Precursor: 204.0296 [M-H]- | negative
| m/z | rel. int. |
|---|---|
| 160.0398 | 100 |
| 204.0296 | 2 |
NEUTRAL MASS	205.0375
FORMULA	C10H7NO4
FRAGMENTS	160.0398 C9H6NO2-
NEUTRAL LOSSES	CO2 (carbon dioxide) to 160.0398
GROUPS	carboxylic acid; phenol; nitrile; benzene ring
SMILES	O=C(O)C(C#N)=Cc1ccc(O)c(O)c1
NAME	AG 30
INSTRUMENT	Orbitrap ID-X
COLLISION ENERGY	NCE 20%
